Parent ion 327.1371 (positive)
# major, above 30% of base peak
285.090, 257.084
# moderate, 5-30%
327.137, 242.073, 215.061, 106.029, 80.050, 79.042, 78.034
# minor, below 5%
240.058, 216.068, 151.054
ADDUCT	[M+H]+
FORMULA	C16H15FN6O
PRECURSOR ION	C16H16FN6O+
FRAGMENTS	285.090 C13H10FN6O+, 215.061 C12H8FN2O+, 106.029 C6H4NO+, 80.050 C5H6N+, 78.034 C5H4N+
GROUPS	amide, benzene ring, pyridine, aryl fluoride
SMILES	CC(C)n1nnnc1-c1ccc(NC(=O)c2cccnc2)cc1F
INSTRUMENT	Bruker timsTOF Pro 2
COLLISION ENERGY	20/40/60 eV combined
CCS	181.1
